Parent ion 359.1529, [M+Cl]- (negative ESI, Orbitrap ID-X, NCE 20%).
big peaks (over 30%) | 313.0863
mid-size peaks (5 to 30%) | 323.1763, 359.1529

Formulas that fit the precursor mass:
C10H22F2N8O2 (+0.4 ppm), C20H24N2O2 (-0.9 ppm), C15H25ClN6 (+1.8 ppm), C15H27F3N2S (-3.7 ppm); 13 CHNOPSFCl formulas within 5 ppm
Determine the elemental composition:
C20H24N2O2
Precursor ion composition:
C20H24ClN2O2-
Which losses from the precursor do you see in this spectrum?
ClH (hydrogen chloride) to 323.1763
Suggested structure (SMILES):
Cc1cccc(NC(=O)CCCCC(=O)Nc2cccc(C)c2)c1
